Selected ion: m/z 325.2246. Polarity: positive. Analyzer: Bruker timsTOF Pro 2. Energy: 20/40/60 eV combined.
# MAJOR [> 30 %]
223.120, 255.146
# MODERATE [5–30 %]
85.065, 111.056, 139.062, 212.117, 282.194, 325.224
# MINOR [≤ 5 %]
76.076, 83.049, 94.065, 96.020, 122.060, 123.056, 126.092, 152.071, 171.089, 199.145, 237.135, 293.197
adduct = [M+H]+
formula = C16H28N4O3
smiles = CCC(CC)N(CCOC)C(=O)c1cn(C2CCOCC2)nn1
